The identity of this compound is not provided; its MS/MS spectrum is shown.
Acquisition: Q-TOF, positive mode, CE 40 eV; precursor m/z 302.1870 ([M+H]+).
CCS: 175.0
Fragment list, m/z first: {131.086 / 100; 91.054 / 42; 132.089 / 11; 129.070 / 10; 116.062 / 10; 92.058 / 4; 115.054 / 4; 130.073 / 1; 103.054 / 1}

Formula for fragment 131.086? C10H11+
What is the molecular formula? C17H23N3O2
What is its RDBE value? 8
Does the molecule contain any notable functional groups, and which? amide; tertiary amine; benzene ring; piperazine
Output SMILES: Cc1ccccc1C1(C(=O)N2CCN(CC(N)=O)CC2)CC1
